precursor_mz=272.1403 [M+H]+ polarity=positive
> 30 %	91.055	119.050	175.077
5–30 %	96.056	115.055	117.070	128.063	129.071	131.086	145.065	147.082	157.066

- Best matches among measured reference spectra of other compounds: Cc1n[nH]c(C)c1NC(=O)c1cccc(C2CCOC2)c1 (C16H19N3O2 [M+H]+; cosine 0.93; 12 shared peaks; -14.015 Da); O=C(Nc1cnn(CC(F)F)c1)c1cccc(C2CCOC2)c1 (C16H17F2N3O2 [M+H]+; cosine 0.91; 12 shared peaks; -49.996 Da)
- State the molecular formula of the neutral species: C15H17N3O2
- Key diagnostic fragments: 91.055 = benzyl/tropylium
- Contained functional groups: amide; benzene ring; pyrazole
- Elucidated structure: Cn1cc(NC(=O)c2cccc(C3CCOC3)c2)cn1
- MS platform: Bruker timsTOF Pro 2
- Energy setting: 40 eV
